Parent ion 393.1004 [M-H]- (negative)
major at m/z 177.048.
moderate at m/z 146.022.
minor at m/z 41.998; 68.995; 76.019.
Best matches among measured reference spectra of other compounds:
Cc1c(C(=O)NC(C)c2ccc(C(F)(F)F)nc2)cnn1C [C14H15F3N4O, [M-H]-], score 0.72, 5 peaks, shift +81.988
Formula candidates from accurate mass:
C17H20Cl2N6O (+0.3 ppm), C18H17F3N4OS (+0.4 ppm), C15H16ClFN8O2 (+2.0 ppm), C13H12F6N8 (-3.1 ppm); 94 CHNOPSFCl formulas within 5 ppm
Assigned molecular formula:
C18H17F3N4OS
Which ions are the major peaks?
177.048 C9H9N2S-, 146.022 C6H3F3N-
What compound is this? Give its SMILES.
Cc1nn(CCNC(=O)c2ccc(C(F)(F)F)nc2)c(C)c1-c1ccsc1
Which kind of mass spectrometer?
Orbitrap ID-X
Which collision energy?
60% (normalized)
